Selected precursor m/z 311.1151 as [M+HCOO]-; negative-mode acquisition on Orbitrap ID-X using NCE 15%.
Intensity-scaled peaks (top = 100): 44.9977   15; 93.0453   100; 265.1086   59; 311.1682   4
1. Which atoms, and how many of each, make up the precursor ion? C16H15N4O3-
2. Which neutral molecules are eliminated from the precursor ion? CH2O2 (formic acid from the adduct) to 265.1086
3. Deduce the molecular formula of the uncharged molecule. C15H14N4O
4. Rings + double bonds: 11
5. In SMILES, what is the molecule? Cn1ccc2cc(NC(=O)Nc3cccnc3)ccc21
